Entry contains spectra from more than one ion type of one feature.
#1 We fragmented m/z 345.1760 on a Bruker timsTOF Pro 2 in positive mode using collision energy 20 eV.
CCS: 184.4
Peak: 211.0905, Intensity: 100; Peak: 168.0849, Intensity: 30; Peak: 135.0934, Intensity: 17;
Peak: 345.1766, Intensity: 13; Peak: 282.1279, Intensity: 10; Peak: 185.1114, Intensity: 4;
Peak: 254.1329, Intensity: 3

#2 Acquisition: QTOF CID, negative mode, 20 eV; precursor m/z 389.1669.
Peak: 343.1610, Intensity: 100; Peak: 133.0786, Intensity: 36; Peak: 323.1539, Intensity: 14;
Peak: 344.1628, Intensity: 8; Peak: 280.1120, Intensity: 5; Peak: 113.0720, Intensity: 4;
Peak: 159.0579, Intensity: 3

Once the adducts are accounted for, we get 344.1687 from 345.1760 as [M+H]+; 344.1687 from 389.1669 as [M+HCOO]-.
1. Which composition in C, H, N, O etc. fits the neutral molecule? C15H25FN4O2S
2. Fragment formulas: from the [M+HCOO]- precursor, 343.1610 C15H24FN4O2S-; 323.1539 C15H23N4O2S-; 280.1120 C13H18N3O2S-; 133.0786 C5H10FN2O-; 113.0720 C5H9N2O-
3. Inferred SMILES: CC(NC(=O)NC(C)c1nc(C(C)(C)C)cs1)C(=O)NCCF
